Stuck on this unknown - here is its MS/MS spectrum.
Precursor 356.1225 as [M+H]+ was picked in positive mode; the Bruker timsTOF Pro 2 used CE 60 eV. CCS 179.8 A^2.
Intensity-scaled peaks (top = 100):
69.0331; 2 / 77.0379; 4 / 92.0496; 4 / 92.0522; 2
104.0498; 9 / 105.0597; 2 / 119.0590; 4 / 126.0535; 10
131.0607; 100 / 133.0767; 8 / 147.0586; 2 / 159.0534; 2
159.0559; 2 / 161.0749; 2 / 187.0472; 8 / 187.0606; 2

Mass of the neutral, [M+H]+ basis: 356.1225 - 1.0073 = 355.1152 Da
formula_candidates=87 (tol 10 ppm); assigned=C16H16F3N3O3; error=+2.4 ppm; rdbe=9
What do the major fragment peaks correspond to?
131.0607 C8H7N2+, loss of C8H10F3NO3
126.0535 C4H7F3N+, loss of C12H10N2O3
119.0590 C7H7N2+, loss of C9H10F3NO3
104.0498 C7H6N+, loss of C9H11F3N2O3
77.0379 C6H5+, loss of C10H12F3N3O3; phenyl
Compound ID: 2-(2-oxo-1,2-dihydroquinoxalin-1-yl)-N-(oxolan-3-yl)-N-(2,2,2-trifluoroethyl)acetamide; molecular formula C16H16F3N3O3; SMILES O=C(Cn1c(=O)cnc2ccccc21)N(CC(F)(F)F)C1CCOC1
